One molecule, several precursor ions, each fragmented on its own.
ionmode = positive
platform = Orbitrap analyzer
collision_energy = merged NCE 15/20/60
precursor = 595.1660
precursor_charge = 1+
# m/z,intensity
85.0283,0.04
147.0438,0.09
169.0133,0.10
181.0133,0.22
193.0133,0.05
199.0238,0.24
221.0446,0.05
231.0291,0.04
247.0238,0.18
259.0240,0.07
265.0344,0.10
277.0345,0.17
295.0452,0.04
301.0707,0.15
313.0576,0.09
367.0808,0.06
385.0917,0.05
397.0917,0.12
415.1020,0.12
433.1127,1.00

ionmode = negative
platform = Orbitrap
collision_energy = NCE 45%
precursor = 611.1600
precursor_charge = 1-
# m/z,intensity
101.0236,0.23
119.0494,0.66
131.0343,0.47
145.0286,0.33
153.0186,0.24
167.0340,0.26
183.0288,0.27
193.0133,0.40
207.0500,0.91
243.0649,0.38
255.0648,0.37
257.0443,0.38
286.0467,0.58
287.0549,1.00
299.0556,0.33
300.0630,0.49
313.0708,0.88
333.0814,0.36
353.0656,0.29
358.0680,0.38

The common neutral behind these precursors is 612.1693 from 595.1660 as [M+H-H2O]+; 612.1673 from 611.1600 as [M-H]-.
formula: C27H32O16
fragments: from the [M+H-H2O]+ precursor, 433.1127 C21H21O10+; 301.0707 C16H13O6+; 277.0345 C13H9O7+; 199.0238 C8H7O6+; 181.0133 C8H5O5+
np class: Shikimates and Phenylpropanoids; Flavonoids
name: Hydroxysafflor Yellow A
smiles: O=C1C(=C(O)C=Cc2ccc(O)cc2)C(O)=C(C2OC(CO)C(O)C(O)C2O)C(=O)C1(O)C1OC(CO)C(O)C(O)C1O
